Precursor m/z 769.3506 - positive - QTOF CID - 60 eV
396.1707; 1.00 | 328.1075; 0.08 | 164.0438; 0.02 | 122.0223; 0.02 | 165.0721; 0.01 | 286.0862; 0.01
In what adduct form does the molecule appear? [2M+Na]+
MolecularFormula: C20H24FN3O3
Functional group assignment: amide; benzene ring; aryl fluoride
Structure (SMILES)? O=C(CCc1nc(C2CCCC2)no1)NC1CCCOc2cc(F)ccc21
